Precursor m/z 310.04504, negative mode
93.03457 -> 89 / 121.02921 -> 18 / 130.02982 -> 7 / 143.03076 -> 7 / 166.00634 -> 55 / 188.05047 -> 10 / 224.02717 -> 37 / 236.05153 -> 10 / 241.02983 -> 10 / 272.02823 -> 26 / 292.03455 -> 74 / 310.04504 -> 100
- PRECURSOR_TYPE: [M-H]-
- Formula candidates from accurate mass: C15H12ClF2NO2 (-0.5 ppm), C10H18ClN3O2S2 (-1.9 ppm), C10H9F4N3O4 (-1.9 ppm), C9H10N7O4P (-2.8 ppm); 32 CHNOPSFCl formulas within 5 ppm
- Chemical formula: C15H12ClF2NO2
- Losses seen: H2O (water) to 292.03455
- Please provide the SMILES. Cc1ccc(Cl)cc1NC(=O)c1ccc(OC(F)F)cc1
- Which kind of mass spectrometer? Orbitrap ID-X, MSn scans merged into one pseudo-MS2
- CE: stepped or merged NCE 20/40/45/60
